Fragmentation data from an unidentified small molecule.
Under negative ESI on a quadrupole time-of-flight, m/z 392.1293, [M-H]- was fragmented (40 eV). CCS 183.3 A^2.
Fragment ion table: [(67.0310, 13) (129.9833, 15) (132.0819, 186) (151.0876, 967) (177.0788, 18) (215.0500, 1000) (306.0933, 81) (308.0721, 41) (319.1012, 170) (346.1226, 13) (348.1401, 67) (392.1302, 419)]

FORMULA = C18H23N3O5S
SMILES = O1CCC(n2cc(S(=O)(=O)Nc3ccc(CC(C)C(=O)O)cc3)cn2)CC1
NAME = 2-methyl-3-{4-[1-(oxan-4-yl)-1H-pyrazole-4-sulfonamido]phenyl}propanoic acid
